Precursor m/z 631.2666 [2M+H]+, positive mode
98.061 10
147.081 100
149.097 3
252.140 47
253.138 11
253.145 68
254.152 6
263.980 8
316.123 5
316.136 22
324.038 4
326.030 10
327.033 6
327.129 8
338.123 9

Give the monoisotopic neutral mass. 315.1293. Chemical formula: C18H21NO2S. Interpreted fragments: 316.136 C18H22NO2S+; 254.152 C17H20NO+; 147.081 C10H11O+. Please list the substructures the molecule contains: aniline nitrogen; benzene ring. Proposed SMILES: CS(=O)Cc1cccc(NCCc2ccc3c(c2)CCO3)c1. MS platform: Bruker timsTOF Pro 2. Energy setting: 40 eV. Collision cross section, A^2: 235.4.
